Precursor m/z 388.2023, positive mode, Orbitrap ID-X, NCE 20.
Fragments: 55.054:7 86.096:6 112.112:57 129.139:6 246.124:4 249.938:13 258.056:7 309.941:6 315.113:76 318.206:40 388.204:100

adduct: [M+H]+
formula: C24H25N3O2
fragments: 315.113 C20H15N2O2+; 112.112 C7H14N+; 55.054 C4H7+
